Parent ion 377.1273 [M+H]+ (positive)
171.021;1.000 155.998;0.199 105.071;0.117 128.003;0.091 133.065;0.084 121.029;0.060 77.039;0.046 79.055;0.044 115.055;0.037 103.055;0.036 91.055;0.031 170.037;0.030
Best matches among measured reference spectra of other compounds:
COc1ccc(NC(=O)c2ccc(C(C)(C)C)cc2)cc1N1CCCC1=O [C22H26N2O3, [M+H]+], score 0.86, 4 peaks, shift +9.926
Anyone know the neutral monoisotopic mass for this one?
376.1190
Neutral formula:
C19H21ClN2O4
Elucidated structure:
COc1cc(CNC2c3ccccc3CC2O)cc(Cl)c1OCC(N)=O
Title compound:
2-[2-chloro-4-({[(1R,2S)-2-hydroxy-2,3-dihydro-1H-inden-1-yl]amino}methyl)-6-methoxyphenoxy]acetamide
Instrument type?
Bruker timsTOF Pro 2
Which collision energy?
60 eV
Collision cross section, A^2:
184.4
